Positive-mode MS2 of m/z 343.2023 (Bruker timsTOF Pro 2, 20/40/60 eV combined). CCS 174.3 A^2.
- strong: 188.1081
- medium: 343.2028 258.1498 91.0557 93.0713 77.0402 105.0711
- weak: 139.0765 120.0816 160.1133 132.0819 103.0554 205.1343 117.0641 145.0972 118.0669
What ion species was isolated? [M+H]+. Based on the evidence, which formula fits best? C20H26N2O3. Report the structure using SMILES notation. O=C(NCc1ccc(CN2CCCC2=O)cc1)C1CC12CCOCC2.
